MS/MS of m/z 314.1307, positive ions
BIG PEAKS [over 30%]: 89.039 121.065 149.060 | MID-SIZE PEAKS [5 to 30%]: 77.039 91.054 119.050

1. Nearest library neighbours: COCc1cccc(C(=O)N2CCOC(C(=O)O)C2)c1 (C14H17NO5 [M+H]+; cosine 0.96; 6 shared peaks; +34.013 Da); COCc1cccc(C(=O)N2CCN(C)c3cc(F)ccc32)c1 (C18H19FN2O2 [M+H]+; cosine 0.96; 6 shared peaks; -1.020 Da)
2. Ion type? [M+H]+
3. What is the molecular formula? C17H16FN3O2
4. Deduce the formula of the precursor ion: C17H17FN3O2+
5. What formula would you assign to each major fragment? 149.060 C9H9O2+, 119.050 C8H7O+, 89.039 C7H5+
6. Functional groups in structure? amide; methoxy; benzene ring; imidazole; aryl fluoride
7. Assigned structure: c1cc(COC)cc(C(=O)NCc2nc3cc(F)ccc3[nH]2)c1
8. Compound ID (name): N-[(5-fluoro-1H-1,3-benzodiazol-2-yl)methyl]-3-(methoxymethyl)benzamide
9. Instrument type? Bruker timsTOF Pro 2
10. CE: 40 eV
11. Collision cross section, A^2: 180.1
